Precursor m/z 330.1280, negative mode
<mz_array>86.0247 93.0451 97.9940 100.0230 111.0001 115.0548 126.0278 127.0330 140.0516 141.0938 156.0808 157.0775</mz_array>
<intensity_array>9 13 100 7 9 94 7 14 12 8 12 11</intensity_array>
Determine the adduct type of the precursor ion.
[M-H]-
What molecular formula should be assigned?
C17H21N3O2S
Identify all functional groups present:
alcohol, urea, benzene ring, thiazole
Best-matching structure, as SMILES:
CCc1cnc(NC(=O)N(CCO)C2CCc3ccccc32)s1
Instrument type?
Bruker timsTOF Pro 2
CE:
60 eV
Collision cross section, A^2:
185.9
